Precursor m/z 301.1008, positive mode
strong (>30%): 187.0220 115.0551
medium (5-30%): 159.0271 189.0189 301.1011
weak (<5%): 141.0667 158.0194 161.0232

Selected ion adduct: [M+H]+
Give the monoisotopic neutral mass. 300.0932
Which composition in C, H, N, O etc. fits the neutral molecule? C16H16N2O2S
Label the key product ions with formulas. 187.0220 C11H7OS+; 159.0271 C10H7S+
Rings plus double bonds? 10
Functional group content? amide; benzene ring; pyrrolidine; thiophene
In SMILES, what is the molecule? NC(=O)C1CCN(C(=O)c2sccc2-c2ccccc2)C1
Name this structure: 1-(3-phenylthiophene-2-carbonyl)pyrrolidine-3-carboxamide
Which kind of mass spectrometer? Bruker timsTOF Pro 2
Collision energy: stepped 20/40/60 eV
Collision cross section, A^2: 164.7
